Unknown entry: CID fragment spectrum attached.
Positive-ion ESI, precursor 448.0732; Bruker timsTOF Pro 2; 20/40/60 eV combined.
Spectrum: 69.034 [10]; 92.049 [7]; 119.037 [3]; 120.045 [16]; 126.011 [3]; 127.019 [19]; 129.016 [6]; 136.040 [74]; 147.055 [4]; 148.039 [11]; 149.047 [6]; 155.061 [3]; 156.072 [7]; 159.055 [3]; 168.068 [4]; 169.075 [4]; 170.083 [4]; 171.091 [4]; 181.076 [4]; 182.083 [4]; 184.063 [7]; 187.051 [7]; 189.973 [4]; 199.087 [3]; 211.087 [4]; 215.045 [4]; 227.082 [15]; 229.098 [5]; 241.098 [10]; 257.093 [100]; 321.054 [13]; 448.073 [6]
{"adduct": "[M+H]+", "formula": "C20H18ClN3O5S", "rdbe": "13", "groups": "amide, methoxy, aniline nitrogen, sulfonamide, benzene ring, aryl chloride", "smiles": "COc1ccc(NC(=O)c2cc(C3CC3)on2)cc1S(=O)(=O)Nc1ccccc1Cl"}
